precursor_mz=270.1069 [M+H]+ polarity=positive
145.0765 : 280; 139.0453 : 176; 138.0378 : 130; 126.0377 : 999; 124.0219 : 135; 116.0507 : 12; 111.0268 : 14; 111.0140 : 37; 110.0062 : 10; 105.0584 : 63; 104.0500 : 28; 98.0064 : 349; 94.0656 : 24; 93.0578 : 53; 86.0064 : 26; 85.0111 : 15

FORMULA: C15H15N3S
FRAGMENTS: 145.0765 C9H9N2+; 126.0377 C6H8NS+; 98.0064 C4H4NS+
RDBE: 10
GROUPS: aniline nitrogen; nitrile; benzene ring; thiazole
SMILES: c1(NCc2cnc(C3CC3)s2)ccc(CC#N)cc1
INSTRUMENT: Bruker timsTOF Pro 2
COLLISION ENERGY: 40 eV
CCS: 161.8
